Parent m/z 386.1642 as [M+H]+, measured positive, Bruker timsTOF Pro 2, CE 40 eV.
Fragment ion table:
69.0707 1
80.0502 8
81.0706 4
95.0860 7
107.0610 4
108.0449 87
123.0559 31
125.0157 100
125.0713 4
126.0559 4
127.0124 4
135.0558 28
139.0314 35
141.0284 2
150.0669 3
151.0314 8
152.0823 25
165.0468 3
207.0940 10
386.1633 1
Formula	C21H24ClN3O2
Smiles	C1CN(C(=O)C2(Cc3cccc(Cl)c3)CCCCC2)Cc2c1nc[nH]c2=O
